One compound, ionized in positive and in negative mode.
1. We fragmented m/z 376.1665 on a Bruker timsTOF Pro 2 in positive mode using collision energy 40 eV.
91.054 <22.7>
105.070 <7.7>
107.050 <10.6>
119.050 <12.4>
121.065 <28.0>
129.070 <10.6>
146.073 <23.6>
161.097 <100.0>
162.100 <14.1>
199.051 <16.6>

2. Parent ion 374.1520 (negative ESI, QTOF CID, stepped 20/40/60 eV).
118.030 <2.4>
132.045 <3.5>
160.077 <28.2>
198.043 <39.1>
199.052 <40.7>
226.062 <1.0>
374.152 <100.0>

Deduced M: 375.1592 from 376.1665 as [M+H]+; 375.1593 from 374.1520 as [M-H]-.
Question: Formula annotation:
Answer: C22H21N3O3
Question: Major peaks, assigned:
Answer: from the [M-H]- precursor, 199.052 C11H7N2O2-, 198.043 C11H6N2O2-, 160.077 C10H10NO-, 132.045 C8H6NO-
Question: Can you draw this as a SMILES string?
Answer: c1(C2CCCN2Cc2nc3c(oc4ccccc43)c(=O)[nH]2)ccc(OC)cc1
